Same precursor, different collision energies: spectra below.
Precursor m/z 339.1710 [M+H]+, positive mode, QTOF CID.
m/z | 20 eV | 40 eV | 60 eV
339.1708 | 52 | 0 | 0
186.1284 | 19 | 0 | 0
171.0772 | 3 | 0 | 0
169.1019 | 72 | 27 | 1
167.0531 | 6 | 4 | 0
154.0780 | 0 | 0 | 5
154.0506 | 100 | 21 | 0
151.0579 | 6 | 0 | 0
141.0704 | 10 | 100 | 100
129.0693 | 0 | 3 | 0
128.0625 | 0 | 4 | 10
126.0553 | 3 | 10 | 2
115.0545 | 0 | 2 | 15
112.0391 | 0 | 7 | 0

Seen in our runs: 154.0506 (C7H8NO3+) tops the low-energy scan, 141.0704 (C11H9+) tops the high-energy scan.
Fragments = 186.1284 C13H16N+, 169.1019 C13H13+, 154.0506 C7H8NO3+, 141.0704 C11H9+, 128.0625 C10H8+, 126.0553 C6H8NO2+
Formula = C20H22N2O3
Smiles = CC(Cc1ccc2ccccc2c1)NC(=O)CCN1C(=O)CCC1=O
